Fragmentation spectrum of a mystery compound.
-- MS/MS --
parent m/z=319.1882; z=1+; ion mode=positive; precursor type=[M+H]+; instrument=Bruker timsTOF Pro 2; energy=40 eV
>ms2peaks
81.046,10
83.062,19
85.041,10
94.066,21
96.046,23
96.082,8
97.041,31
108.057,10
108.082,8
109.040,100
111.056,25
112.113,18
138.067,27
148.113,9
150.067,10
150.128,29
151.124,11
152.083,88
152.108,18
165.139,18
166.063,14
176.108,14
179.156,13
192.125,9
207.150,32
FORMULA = C15H22N6O2
GROUPS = amide; piperidine
SMILES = Cc1nnc(Cn2nnc(C(=O)N3CCC(C)CC3C)c2C)o1
